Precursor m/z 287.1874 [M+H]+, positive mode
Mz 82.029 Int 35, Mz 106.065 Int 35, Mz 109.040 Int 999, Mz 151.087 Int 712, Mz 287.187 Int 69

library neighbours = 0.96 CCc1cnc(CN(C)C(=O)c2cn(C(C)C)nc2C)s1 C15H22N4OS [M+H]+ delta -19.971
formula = C16H22N4O
fragments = 151.087 C8H11N2O+, 109.040 C5H5N2O+, 106.065 C7H8N+, 82.029 C4H4NO+
smiles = n1(C(C)C)ncc(C(=O)N(C)C(C)c2ccccn2)c1C
instrument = Bruker timsTOF Pro 2
collision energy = stepped 20/40/60 eV
ccs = 171.1
